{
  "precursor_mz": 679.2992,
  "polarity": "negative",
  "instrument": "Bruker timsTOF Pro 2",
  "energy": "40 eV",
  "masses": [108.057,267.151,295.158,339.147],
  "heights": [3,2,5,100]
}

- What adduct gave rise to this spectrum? [2M-H]-
- Theoretical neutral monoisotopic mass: 340.1535
- Formula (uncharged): C18H20N4O3
- Peak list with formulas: 339.147 C18H19N4O3-; 295.158 C17H19N4O-
- Canonical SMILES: CN(c1cccnn1)C1CCN(C(=O)c2cccc(C(=O)O)c2)CC1
